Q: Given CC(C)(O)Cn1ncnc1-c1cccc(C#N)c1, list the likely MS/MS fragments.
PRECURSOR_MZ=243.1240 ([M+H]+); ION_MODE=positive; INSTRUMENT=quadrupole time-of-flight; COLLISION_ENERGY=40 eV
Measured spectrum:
Dominant [above 30% of base peak]: 171.067
Intermediate [5-30%]: 102.034 / 129.045 / 144.056
Minor [below 5%]: 116.049 / 117.046 / 142.054 / 143.061
CCS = 161.9
